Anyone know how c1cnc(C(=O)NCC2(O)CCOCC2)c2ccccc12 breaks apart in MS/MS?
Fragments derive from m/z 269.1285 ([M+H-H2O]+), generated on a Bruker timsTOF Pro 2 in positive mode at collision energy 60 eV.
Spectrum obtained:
74.0148:2 75.0229:4 77.0385:10[C6H5+] 101.0390:27 102.0341:5[C7H4N+] 128.0501:100[C9H6N+]
CCS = 158.8
